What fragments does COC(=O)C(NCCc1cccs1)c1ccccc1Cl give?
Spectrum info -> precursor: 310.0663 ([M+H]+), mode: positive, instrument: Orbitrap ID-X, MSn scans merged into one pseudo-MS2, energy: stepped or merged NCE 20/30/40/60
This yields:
44.9793 | 27,
45.0335 | 26,
67.0541 | 42,
111.0261 | 100,
155.0257 | 57,
184.0523 | 32,
212.0472 | 52,
310.0662 | 38
